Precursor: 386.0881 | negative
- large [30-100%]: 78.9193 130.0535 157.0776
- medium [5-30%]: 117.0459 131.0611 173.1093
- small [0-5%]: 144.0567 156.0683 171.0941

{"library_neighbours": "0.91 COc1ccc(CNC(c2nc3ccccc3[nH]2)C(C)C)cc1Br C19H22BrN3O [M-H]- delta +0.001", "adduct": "[M-H]-", "formula": "C19H22BrN3O", "rdbe": "10", "groups": "methoxy; secondary amine; benzene ring; imidazole; aryl bromide", "smiles": "COc1ccc(Br)cc1CNC(c1nc2ccccc2[nH]1)C(C)C", "instrument": "Bruker timsTOF Pro 2", "collision_energy": "60 eV", "ccs": "185.1"}
